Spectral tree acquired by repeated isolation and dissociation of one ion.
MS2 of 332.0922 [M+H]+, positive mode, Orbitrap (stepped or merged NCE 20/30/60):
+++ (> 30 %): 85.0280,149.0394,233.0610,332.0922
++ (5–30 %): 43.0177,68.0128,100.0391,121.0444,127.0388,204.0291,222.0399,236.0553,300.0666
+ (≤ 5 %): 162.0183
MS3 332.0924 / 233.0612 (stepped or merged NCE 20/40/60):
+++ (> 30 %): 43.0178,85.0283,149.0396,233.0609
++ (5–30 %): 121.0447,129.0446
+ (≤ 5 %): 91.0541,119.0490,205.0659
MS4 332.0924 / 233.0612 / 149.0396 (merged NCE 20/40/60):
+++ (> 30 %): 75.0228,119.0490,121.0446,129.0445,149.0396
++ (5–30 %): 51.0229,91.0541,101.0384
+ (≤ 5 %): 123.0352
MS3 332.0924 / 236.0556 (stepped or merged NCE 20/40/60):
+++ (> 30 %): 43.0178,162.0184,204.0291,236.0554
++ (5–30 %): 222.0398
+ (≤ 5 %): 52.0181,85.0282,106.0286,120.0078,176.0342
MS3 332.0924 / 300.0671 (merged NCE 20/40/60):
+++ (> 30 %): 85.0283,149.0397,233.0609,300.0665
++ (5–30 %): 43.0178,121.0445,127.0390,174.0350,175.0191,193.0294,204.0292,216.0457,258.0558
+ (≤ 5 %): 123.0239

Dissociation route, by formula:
C17H15FNO5+, minus C4H5NO2 gives C13H10FO3+, minus C4H4O2 gives C9H6FO+
C17H15FNO5+, minus C6H5F gives C11H10NO5+
C17H15FNO5+, minus CH4O gives C16H11FNO4+
Determine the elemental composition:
C17H14FNO5
Annotation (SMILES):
COC(=O)C1=C(N)Oc2cc(C)oc(=O)c2C1c1ccccc1F
